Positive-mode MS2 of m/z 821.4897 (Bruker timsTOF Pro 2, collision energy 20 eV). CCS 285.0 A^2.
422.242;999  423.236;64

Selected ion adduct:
[2M+Na]+
What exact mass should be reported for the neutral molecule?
399.2522
Formula:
C23H33N3O3
Degree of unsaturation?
9
